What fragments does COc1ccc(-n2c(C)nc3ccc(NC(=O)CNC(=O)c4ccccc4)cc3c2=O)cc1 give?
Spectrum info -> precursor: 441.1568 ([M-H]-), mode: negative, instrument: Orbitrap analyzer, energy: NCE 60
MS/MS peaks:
265.0845,100
172.0508,49
280.1079,42 "C16H14N3O2-"
173.0585,38
160.0395,32
116.0499,31 "C8H6N-"
250.0612,11
209.0710,10
264.0768,5 "C15H10N3O2-"
132.0447,4
292.0718,3 "C16H10N3O3-"
